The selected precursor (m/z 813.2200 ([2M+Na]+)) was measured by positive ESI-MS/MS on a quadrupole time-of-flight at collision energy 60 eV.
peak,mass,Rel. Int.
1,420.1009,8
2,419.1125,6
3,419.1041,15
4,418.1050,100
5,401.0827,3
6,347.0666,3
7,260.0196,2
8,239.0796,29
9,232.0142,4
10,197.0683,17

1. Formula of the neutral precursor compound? C20H18ClN5O2
2. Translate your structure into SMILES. C(=O)(c1nnn(-c2cccc(Cl)c2)c1C)N1Cc2ccccc2CC1C(N)=O
3. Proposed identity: (3S)-2-[1-(3-chlorophenyl)-5-methyl-1H-1,2,3-triazole-4-carbonyl]-1,2,3,4-tetrahydroisoquinoline-3-carboxamide
